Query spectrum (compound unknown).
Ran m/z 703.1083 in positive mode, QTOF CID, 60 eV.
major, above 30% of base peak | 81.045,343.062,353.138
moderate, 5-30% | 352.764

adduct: [2M+Na]+
precursor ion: C26H28Cl4N12NaO2+
formula: C13H14Cl2N6O
rdbe: 9
smiles: O=C(Cn1cncn1)N1CCN(c2ncc(Cl)cc2Cl)CC1
